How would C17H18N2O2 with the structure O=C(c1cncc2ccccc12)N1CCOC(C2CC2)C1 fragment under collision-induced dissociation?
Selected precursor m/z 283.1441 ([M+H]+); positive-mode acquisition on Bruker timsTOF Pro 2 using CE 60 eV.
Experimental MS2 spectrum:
mz,intensity,formula
129.058,100,C9H7N+
130.066,50,C9H8N+
128.050,39,C9H6N+
103.055,29,
102.047,19,
143.074,13,
77.039,10,C6H5+
158.061,10,C10H8NO+
185.072,9,C11H9N2O+
115.055,7,
156.081,6,
157.077,4,C10H9N2+
